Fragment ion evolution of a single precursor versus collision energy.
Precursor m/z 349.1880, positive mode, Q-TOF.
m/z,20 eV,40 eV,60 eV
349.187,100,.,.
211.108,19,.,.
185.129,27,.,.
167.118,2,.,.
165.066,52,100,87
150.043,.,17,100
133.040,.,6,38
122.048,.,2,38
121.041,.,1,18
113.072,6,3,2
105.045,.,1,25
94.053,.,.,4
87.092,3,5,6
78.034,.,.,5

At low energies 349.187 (C17H25N4O4+) dominates the spectrum; 150.043 (C7H6N2O2+) does so at high energies.
Adduct	[M+H]+
Formula	C17H24N4O4
Smiles	COc1ccc(NC(=O)N2CCN(C(=O)C3CCCO3)CC2)c(C)n1
